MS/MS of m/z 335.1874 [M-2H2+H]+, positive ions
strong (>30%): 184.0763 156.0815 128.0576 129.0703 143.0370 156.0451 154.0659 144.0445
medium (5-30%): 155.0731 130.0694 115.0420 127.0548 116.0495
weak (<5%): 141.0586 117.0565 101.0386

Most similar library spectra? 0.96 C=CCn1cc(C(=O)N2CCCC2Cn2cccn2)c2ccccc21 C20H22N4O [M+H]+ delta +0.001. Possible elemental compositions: C20H26N4O (+2.3 ppm), C15H32FN2O3P (-6.0 ppm), C17H32F2O2S (+6.8 ppm); 24 CHNOPSFCl formulas within 10 ppm. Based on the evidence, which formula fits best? C20H26N4O. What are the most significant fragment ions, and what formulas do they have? 184.0763 C12H10NO+; 156.0815 C11H10N+; 129.0703 C10H9+. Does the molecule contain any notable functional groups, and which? amide; tertiary amine; benzene ring; piperazine; imidazole. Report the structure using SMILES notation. Cc1cccc(C2(C(=O)N3CCN(C)C(c4nccn4C)C3)CC2)c1. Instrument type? Bruker timsTOF Pro 2. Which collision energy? 60 eV. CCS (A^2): 183.9.
